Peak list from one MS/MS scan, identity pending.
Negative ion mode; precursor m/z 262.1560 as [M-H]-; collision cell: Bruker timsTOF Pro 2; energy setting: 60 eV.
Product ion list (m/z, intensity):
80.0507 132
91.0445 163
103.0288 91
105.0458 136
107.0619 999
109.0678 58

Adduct [M-H]- -> M = 262.1560 + 1.0073 = 263.1633 Da
Searched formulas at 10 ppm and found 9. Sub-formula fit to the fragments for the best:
C14H21N3O2 -0.4 ppm, 91%
C7H21N9S -3.0 ppm, 86%
C10H17N9 +9.8 ppm, 91%
Tied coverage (C14H21N3O2 / C10H17N9). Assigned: C14H21N3O2 | -0.4 ppm | RDBE 6
Annotated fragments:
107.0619 C6H7N2-, loss of C8H13NO2
105.0458 C6H5N2-, loss of C8H15NO2
103.0288 C6H3N2-, loss of C8H17NO2
91.0445 C6H5N-, loss of C8H15N2O2
80.0507 C5H6N-, loss of C9H14N2O2
Cleaved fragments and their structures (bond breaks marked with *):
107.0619 *c1ccnc(CN)c1
105.0458 *c1ccnc(CN)c1
91.0445 *Cc1cc(*)ccn1
80.0507 *c1ccnc(*)c1
Our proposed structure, C1CCCC(CO)C1NC(=O)c1ccnc(CN)c1, matches the formula C14H21N3O2.
